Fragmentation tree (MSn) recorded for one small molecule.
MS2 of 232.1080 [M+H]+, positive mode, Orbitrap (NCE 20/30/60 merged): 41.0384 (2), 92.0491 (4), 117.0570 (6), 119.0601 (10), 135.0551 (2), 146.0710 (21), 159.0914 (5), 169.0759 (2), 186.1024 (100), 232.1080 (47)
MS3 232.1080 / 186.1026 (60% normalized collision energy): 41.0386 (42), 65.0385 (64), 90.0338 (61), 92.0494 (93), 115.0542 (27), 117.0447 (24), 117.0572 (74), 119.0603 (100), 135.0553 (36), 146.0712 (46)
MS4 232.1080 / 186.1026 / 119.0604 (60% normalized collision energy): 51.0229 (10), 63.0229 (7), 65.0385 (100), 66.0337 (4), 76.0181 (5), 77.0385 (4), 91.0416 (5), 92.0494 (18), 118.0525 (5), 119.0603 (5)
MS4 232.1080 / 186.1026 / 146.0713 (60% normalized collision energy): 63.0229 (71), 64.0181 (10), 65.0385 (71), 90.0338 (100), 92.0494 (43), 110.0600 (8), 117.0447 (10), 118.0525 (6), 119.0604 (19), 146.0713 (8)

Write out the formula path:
C12H14N3O2+, minus CH2O2 gives C11H12N3+, minus C3H4 gives C8H8N3+
Q: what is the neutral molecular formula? C12H13N3O2
Resolved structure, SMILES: C1CC1c1nn(CC(=O)O)c2ncc(C)cc12
